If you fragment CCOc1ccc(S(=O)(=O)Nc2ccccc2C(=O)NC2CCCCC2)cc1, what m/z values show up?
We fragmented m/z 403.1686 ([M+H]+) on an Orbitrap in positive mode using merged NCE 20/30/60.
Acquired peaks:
ions <- data.frame(productMz = c(92.0493, 98.0963, 100.1120, 109.0283, 119.0603, 120.0443, 139.0753, 149.0709, 174.0221, 184.0757, 185.0268, 199.0172, 201.1387, 211.0630, 212.0708, 218.1416, 278.0851, 281.0960, 304.0640, 403.1689),
  I = c(15, 15, 34, 12, 100, 11, 13, 24, 16, 14, 23, 13, 39, 15, 21, 13, 19, 22, 85, 20),
  ann = c("C6H6N+", "C6H12N+", "C6H14N+", NA, "C7H7N2+", "C7H6NO+", NA, "C8H9N2O+", "C6H8NO3S+", "C12H10NO+", "C8H9O3S+", "C7H7N2O3S+", "C13H17N2+", NA, NA, "C13H18N2O+", "C14H16NO3S+", NA, "C15H14NO4S+", "C21H27N2O4S+"))
